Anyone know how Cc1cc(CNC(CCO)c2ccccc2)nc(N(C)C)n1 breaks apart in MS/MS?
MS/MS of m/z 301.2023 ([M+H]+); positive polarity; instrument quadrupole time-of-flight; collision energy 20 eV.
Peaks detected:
high (> 30 %): m/z 105.0706 [C8H9+]; 167.1297 [C8H15N4+]; 301.2034 [C17H25N4O+]
mid (5–30 %): m/z 91.0549 [C7H7+]; 117.0706 [C9H9+]; 135.0812 [C9H11O+]
low (≤ 5 %): m/z 165.1143 [C8H13N4+]
CCS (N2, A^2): 173.1
